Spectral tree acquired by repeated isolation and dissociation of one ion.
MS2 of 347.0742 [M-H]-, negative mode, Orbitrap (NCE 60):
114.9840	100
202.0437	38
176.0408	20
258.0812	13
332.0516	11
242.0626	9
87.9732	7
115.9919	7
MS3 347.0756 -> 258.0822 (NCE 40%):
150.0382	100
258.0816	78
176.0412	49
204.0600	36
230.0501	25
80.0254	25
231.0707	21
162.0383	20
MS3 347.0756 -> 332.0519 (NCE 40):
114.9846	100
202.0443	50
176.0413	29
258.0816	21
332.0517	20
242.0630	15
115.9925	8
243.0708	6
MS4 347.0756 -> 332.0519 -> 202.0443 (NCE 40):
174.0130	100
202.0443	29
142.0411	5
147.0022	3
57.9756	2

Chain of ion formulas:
C14H15N6OS2- -(CH3)-> C13H12N6OS2- -(C3H4N3OS)-> C10H8N3S-
Formula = C14H16N6OS2
Smiles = Nc1nc(Cn2cnnc2[S+](C)[O-])nc2sc3c(c12)CCCC3
